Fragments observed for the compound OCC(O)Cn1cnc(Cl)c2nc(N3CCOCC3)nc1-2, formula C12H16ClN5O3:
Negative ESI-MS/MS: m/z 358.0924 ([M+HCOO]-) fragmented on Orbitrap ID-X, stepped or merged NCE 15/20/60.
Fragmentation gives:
**+++ (>30%)** 44.9976; 238.0483
**++ (5-30%)** 202.0718; 282.0742; 358.0902
**+ (<5%)** 208.0378; 252.0639; 312.0843
